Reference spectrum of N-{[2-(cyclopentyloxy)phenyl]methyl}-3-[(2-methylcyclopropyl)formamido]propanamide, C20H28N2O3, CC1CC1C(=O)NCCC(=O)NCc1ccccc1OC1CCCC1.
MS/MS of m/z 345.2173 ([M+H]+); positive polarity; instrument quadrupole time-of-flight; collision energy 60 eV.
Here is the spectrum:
mz,intensity,formula
107.050,999,C7H7O+
77.039,408,C6H5+
83.049,330,C5H7O+
79.054,227,C6H7+
Ion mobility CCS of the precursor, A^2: 192.9
